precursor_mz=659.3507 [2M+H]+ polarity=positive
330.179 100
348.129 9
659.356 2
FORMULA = C16H22F3N3O
INSTRUMENT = Bruker timsTOF Pro 2
COLLISION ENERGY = 20 eV
CCS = 243.9
